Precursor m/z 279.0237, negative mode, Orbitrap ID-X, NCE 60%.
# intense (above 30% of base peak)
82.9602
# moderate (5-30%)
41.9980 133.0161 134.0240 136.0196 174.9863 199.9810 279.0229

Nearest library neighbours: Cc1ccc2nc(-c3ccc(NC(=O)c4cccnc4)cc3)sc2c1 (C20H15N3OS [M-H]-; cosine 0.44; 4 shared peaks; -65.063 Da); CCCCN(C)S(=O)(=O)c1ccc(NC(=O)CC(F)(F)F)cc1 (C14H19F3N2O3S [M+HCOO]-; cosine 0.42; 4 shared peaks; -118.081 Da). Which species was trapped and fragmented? [M-H]-. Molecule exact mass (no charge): 280.0318. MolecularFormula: C12H9FN2O3S. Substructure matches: amide, benzene ring, pyridine. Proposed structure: O=C(Nc1ccc(S(=O)(=O)F)cc1)c1ccncc1.
